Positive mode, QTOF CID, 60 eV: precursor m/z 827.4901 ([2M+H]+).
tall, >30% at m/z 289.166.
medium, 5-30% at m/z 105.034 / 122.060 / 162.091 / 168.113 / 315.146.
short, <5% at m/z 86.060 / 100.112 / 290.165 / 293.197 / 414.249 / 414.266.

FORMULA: C22H31N5O3
PRECURSOR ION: C44H63N10O6+
FRAGMENTS: 289.166 C15H21N4O2+, 162.091 C10H12NO+, 105.034 C7H5O+
DIAGNOSTIC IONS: 105.034 = benzoyl
GROUPS: amide, urea, benzene ring
SMILES: CC(C)(NC(=O)c1ccccc1)c1noc(CCCNC(=O)NC2CCCCC2)n1
